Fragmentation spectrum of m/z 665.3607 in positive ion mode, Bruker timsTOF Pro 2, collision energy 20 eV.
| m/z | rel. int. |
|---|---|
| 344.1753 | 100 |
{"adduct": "[2M+Na]+", "neutral_mass": "321.1853", "formula": "C17H24FN3O2", "precursor_ion": "C34H48F2N6NaO4+"}
